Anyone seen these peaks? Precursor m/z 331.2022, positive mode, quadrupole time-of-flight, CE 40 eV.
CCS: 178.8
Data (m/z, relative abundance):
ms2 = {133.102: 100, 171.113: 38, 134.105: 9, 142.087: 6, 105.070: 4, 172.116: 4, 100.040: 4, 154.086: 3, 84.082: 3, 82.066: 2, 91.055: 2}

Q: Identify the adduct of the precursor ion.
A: [M+H]+
Q: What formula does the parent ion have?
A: C19H27N2O3+
Q: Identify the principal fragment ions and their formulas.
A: 171.113 C8H15N2O2+; 142.087 C7H12NO2+; 133.102 C10H13+
Q: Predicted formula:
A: C19H26N2O3
Q: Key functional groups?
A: amide; carbamate; benzene ring; pyrrolidine
Q: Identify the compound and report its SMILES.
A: Cc1cc(C)c(CC(=O)N2CCC(CN3CCOC3=O)C2)c(C)c1
